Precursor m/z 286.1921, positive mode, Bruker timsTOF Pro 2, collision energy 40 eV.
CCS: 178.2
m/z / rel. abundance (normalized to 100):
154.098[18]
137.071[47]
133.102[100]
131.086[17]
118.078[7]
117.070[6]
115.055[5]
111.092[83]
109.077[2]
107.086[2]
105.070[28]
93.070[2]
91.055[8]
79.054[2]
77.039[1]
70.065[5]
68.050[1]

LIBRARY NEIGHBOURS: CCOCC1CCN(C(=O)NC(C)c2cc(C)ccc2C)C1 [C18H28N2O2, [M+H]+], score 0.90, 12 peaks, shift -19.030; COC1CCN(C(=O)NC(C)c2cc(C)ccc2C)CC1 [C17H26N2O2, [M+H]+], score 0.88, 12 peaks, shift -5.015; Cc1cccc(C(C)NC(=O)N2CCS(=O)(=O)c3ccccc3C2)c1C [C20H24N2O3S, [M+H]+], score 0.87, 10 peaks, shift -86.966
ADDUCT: [M+H]+
FORMULA: C17H23N3O
PRECURSOR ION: C17H24N3O+
FRAGMENTS: 137.071 C7H9N2O+, 133.102 C10H13+, 111.092 C6H11N2+
DIAGNOSTIC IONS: 91.055 = benzyl/tropylium
GROUPS: amide, benzene ring, pyrazole
SMILES: Cc1ccc(C)c(C(C)NC(=O)c2c(C)nn(C)c2C)c1
